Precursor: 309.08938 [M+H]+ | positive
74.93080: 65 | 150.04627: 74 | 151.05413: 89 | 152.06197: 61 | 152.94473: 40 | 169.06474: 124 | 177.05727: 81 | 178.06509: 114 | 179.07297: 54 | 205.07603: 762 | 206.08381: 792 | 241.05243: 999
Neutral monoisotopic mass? 308.0829
Composition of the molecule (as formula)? C17H13ClN4
Product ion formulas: 241.05243 C14H10ClN2+, 206.08381 C14H10N2+, 205.07603 C14H9N2+
So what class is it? Organoheterocyclic compounds / Benzimidazoles
Structure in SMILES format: Clc1cccc(C(c2ccc3nc[nH]c3c2)n2ccnc2)c1
Name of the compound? Liarozole
MS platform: Orbitrap ID-X, MSn scans merged into one pseudo-MS2
Collision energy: NCE 15/20/40/60 merged
